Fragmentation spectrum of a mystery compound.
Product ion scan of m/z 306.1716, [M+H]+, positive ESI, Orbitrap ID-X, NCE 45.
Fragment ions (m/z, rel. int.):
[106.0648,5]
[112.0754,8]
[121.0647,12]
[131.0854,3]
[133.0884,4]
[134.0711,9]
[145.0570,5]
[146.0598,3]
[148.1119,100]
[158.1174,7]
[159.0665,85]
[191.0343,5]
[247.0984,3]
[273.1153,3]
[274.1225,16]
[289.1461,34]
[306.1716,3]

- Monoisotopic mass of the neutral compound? 305.1640
- Top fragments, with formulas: 289.1461 C18H17N4+, 274.1225 C17H14N4+, 159.0665 C8H7N4+, 134.0711 C7H8N3+, 131.0854 C10H11+
- Which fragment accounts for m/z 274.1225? C17H14N4+
- Proposed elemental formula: C18H19N5
- how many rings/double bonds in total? 12
- 2D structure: CC(C)c1ccc(C2N=C(N)Nc3nc4ccccc4n32)cc1
